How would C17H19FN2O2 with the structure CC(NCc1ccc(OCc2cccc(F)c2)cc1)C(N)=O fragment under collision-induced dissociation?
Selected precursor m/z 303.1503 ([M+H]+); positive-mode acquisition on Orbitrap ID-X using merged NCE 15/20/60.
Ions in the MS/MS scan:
strong (>30%): 109.0445 [C7H6F+] 215.0867 [C14H12FO+]
weak (<5%): 83.0288
